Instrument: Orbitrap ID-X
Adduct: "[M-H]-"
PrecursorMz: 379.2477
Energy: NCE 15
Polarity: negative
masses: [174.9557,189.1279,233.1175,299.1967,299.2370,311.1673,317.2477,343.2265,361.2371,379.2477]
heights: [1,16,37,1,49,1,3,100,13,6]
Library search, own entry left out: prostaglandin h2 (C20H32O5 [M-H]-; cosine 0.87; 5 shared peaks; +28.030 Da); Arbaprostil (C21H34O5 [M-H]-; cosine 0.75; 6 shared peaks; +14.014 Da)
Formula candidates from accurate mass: C15H33FN6O4 (+0.6 ppm), C22H36O5 (-3.4 ppm), C18H32F4N4 (-3.5 ppm), C18H32N6O3 (+3.6 ppm), C16H34F2N6S (+4.2 ppm); 13 CHNOPSFCl formulas within 5 ppm
What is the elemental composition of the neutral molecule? C22H36O5
Write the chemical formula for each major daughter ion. 361.2371 C22H33O4-, 343.2265 C22H31O3-, 299.2370 C21H31O-, 233.1175 C14H17O3-, 189.1279 C13H17O-
Ring/double-bond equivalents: 5
What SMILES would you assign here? CCCCC(C)CC(O)C=CC1C(O)CC(=O)C1CCCCC=CC(=O)O
Identity: Limaprost
